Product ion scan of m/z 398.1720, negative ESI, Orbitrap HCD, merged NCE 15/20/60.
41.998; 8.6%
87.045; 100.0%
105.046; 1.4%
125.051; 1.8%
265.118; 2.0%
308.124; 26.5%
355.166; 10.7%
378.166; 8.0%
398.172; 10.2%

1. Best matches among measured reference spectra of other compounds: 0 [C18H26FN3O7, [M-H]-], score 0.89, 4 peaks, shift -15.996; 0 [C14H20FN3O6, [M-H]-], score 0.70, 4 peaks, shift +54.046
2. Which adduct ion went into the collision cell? [M-H]-
3. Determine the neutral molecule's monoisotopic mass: 399.1806
4. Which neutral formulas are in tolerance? C17H21F4N7 (-0.5 ppm), C12H27FN7O5P (-0.6 ppm), C14H28ClF2N7S (+2.3 ppm), C18H26FN3O6 (-3.2 ppm), C20H28F2NO3P (+4.5 ppm); 43 CHNOPSFCl formulas within 5 ppm
5. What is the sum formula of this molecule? C18H26FN3O6
6. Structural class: Nucleosides, nucleotides, and analogues > Pyrimidine nucleosides > Pyrimidine 2-deoxyribonucleosides
7. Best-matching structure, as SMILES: CC(C)C(=O)OCC1OC(n2ccc(N)nc2=O)C(C)(F)C1OC(=O)C(C)C
8. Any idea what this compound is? Mericitabine
